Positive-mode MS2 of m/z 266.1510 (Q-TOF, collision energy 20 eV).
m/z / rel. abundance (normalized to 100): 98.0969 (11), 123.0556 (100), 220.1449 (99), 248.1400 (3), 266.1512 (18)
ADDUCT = [M+H]+
NEUTRAL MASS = 265.1426
FORMULA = C13H19N3O3
FRAGMENTS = 220.1449 C12H18N3O+; 123.0556 C6H7N2O+; 98.0969 C6H12N+
RDBE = 6
GROUPS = carboxylic acid; amide; piperidine; pyrazole
SMILES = Cc1cc(C(=O)N2CCCC(C)C2C(=O)O)nn1C
